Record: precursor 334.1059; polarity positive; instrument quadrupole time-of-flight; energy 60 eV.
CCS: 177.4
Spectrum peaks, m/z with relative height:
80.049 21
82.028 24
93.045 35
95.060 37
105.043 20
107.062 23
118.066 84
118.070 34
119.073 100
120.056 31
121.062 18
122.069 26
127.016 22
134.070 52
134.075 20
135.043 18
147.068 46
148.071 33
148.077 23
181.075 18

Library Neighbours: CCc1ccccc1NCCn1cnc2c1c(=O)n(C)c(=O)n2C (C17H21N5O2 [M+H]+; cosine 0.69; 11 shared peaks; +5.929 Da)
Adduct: [M+H]+
Formula: C15H16ClN5O2
Fragments: 119.073 C8H9N+, 118.066 C8H8N+
Rdbe: 10
Smiles: Cn1c(=O)c2c(ncn2CCNc2ccc(Cl)cc2)n(C)c1=O
